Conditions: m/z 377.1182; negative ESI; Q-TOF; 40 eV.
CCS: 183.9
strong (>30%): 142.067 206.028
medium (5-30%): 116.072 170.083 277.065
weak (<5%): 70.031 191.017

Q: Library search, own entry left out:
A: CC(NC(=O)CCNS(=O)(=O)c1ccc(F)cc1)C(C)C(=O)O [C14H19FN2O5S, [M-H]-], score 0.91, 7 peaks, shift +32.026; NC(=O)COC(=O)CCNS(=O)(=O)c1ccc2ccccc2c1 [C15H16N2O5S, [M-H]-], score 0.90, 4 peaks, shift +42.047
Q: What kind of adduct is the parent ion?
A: [M-H]-
Q: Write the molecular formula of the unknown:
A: C18H22N2O5S
Q: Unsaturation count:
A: 9
Q: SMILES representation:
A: CC(C)(CNC(=O)CCNS(=O)(=O)c1ccc2ccccc2c1)C(=O)O
